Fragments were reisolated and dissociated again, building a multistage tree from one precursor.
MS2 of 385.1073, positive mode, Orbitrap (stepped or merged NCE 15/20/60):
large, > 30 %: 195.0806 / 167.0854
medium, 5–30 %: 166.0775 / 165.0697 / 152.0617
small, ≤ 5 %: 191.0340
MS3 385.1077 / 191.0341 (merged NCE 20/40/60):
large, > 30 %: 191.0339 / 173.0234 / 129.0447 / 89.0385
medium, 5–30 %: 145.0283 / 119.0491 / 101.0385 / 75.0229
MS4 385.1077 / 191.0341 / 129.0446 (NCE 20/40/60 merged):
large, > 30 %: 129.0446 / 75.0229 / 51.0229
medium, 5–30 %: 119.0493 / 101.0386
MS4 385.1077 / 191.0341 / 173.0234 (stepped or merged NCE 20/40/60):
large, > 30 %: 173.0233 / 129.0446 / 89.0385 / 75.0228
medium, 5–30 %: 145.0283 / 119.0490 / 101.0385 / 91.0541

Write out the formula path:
C24H17O5+, minus C14H10O gives C10H7O4+, minus H2O gives C10H5O3+
ADDUCT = [M+H]+
FORMULA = C24H16O5
SMILES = O=C(OC(C(=O)c1ccccc1)c1ccccc1)c1cc2ccccc2oc1=O
NAME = 2-oxo-1,2-diphenylethyl 2-oxo-2H-chromene-3-carboxylate
